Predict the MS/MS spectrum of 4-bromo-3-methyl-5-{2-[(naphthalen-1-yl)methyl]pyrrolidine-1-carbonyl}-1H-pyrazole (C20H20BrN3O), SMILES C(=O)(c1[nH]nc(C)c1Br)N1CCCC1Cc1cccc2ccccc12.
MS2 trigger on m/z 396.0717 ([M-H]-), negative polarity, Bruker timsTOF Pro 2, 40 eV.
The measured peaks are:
78.9193 68 Br-
117.9298 32
158.9562 100 C4H4BrN2-
CCS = 187.1
